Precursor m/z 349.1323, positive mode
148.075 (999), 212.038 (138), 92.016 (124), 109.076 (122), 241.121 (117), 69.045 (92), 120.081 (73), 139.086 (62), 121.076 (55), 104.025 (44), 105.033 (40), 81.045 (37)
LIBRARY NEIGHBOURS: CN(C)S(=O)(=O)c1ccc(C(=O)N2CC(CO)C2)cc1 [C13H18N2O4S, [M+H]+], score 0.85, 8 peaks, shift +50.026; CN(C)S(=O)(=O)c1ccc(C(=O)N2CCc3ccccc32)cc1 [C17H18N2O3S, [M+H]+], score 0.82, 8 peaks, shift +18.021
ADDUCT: [M+H]+
NEUTRAL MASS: 348.1256
FORMULA: C16H20N4O3S
DIAGNOSTIC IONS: 105.033 = benzoyl
SMILES: CN(C)S(=O)(=O)c1ccc(C(=O)N2CC(Cn3ccnc3)C2)cc1
NAME: 4-{3-[(1H-imidazol-1-yl)methyl]azetidine-1-carbonyl}-N,N-dimethylbenzene-1-sulfonamide
INSTRUMENT: Orbitrap ID-X
COLLISION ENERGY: 60% (normalized)
